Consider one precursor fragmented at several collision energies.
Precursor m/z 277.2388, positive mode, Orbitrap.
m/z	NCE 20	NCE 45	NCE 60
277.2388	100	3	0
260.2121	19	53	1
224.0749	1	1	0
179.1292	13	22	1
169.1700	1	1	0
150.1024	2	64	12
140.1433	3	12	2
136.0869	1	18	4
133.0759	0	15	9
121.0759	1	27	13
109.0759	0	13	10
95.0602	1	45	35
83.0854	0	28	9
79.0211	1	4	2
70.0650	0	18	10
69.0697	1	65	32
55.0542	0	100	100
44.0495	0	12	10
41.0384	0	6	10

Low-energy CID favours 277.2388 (C16H29N4+), whereas high-energy CID favours 55.0542 (C4H7+).
Identify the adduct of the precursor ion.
[M+H]+
Which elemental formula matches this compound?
C16H28N4
Give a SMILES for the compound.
Cn1cc(C2CN(CCC(C)(C)C3CC3)CC2N)cn1
